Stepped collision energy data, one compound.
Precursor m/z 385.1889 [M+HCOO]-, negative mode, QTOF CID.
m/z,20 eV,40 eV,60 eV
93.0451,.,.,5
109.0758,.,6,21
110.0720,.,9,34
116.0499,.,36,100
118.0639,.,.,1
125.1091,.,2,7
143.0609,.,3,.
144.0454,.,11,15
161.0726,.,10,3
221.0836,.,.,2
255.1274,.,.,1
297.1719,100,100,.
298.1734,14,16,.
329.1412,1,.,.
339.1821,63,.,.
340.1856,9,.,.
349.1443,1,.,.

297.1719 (C17H21N4O-) dominates at low energy and 116.0499 (C8H6N-) at high energy.
{"fragments": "339.1821 C19H23N4O2-; 297.1719 C17H21N4O-; 161.0726 C9H9N2O-; 144.0454 C9H6NO-; 116.0499 C8H6N-; 110.0720 C5H8N3-; 109.0758 C6H9N2-", "formula": "C19H24N4O2", "smiles": "CC(=O)N1c2ccccc2CC1C(=O)NC(C)c1cnn(C(C)C)c1"}
